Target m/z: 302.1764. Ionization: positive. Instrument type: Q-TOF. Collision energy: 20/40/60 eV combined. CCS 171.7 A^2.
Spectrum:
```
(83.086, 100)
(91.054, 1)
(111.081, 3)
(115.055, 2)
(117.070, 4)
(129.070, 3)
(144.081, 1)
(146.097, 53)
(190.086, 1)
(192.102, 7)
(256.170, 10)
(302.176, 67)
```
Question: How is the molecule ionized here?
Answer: [M+H]+
Question: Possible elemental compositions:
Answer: C11H23N7OS (+2.1 ppm), C10H25ClFN5O2 (+3.5 ppm), C18H23NO3 (+4.4 ppm), C16H25F2NS (+5.1 ppm), C15H27NO3S (-6.8 ppm); 18 CHNOPSFCl formulas within 10 ppm
Question: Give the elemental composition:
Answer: C18H23NO3
Question: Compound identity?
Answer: 1-(1-methylcyclopentanecarbonyl)-3-phenylpyrrolidine-3-carboxylic acid
Question: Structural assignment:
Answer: CC1(C(=O)N2CCC(C(=O)O)(c3ccccc3)C2)CCCC1
